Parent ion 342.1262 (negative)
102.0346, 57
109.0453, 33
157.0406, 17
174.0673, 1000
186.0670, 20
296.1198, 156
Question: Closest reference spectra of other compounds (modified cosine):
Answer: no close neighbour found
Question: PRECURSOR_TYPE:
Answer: [M+HCOO]-
Question: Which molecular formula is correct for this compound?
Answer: C17H16FN3O
Question: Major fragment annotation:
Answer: 296.1198 C17H15FN3O-, 174.0673 C9H8N3O-, 109.0453 C7H6F-, 102.0346 C7H4N-
Question: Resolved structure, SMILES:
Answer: N#Cc1ccc(CNC(=O)NCCc2cccc(F)c2)cc1
Question: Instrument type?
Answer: Bruker timsTOF Pro 2
Question: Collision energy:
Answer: stepped 20/40/60 eV
Question: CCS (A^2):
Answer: 195.6
